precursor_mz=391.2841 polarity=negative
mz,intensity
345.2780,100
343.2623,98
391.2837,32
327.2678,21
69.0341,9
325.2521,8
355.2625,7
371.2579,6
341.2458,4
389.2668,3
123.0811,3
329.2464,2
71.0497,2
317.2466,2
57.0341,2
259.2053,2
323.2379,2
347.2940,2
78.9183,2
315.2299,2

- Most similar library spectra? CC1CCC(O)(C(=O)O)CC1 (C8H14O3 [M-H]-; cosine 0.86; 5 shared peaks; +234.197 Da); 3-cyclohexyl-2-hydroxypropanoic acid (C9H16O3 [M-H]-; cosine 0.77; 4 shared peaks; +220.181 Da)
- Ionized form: [M-H]-
- Elemental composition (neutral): C24H40O4
- Observed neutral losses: CH2O2 (formic acid (or H2O + CO)) to 345.2780
- Notes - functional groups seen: carboxylic acid; alcohol; steroid-type tetracycle
- Resolved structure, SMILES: CC(CCC(=O)O)C1CCC2C3CCC4CC(O)CCC4(C)C3CC(O)C12C
- Molecule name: Deoxycholic acid
- Top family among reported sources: Hominidae
- Instrument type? Orbitrap ID-X
- Energy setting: 60% (normalized)
